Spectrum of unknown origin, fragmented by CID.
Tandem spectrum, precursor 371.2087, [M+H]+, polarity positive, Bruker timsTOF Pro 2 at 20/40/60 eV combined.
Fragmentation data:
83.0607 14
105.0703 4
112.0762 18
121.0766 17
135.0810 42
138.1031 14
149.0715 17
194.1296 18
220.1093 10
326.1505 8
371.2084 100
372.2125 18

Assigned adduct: [M+H]+. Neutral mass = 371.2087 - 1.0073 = 370.2014 Da.
Note: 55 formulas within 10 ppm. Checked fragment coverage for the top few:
C20H26N4O3 +2.5 ppm, 90%
C15H27ClN8O +4.8 ppm, 90%
C14H27N8O2P +5.3 ppm, 90%
Result: C20H26N4O3 (+2.5 ppm, RDBE 10). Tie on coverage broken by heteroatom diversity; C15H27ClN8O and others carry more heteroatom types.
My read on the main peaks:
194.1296 C10H16N3O+, loss of C10H11NO2
149.0715 C8H9N2O+, loss of C12H18N2O2
138.1031 C7H12N3+, loss of C13H15NO3
135.0810 C9H11O+, loss of C11H16N4O2
121.0766 C7H9N2+, loss of C13H18N2O3
112.0762 C6H10NO+, loss of C14H17N3O2
83.0607 C4H7N2+, loss of C16H20N2O3
The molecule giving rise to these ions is CCN1C(=O)CC(C(=O)NCc2cc(C)cc(OC)c2)C1c1nccn1C (C20H26N4O3).
Stereo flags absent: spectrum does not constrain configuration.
